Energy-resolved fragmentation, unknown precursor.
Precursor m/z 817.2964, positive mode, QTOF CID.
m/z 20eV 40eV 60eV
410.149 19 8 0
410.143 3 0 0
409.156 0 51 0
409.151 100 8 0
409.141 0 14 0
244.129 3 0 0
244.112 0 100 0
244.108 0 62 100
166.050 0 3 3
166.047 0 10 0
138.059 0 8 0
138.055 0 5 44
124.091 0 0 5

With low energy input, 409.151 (C21H21N4O5+) is the prominent product ion; with high energy input, 244.108 (C13H14N3O2+) is.
ADDUCT	[2M+H]+
FRAGMENTS	409.151 C21H21N4O5+, 244.108 C13H14N3O2+, 138.055 C7H8NO2+
FORMULA	C21H20N4O5
SMILES	COc1cc(NC(=O)C(C)NC(=O)c2ccoc2)ccc1NC(=O)c1cccnc1
